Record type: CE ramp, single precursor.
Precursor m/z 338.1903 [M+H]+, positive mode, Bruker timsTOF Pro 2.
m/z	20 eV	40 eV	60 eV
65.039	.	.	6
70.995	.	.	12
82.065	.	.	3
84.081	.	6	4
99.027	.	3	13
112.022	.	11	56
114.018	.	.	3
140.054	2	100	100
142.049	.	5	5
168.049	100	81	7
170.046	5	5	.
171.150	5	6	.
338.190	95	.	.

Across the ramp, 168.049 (C8H10NOS+) is the base peak at the low end and 140.054 (C7H10NS+) at the high end.
FRAGMENTS	168.049 C8H10NOS+; 140.054 C7H10NS+; 112.022 C5H6NS+
FORMULA	C17H27N3O2S
NAME	2-methyl-N-{1-[4-(2-methyl-1,3-thiazol-4-yl)butanoyl]piperidin-4-yl}propanamide
SMILES	Cc1nc(CCCC(=O)N2CCC(NC(=O)C(C)C)CC2)cs1
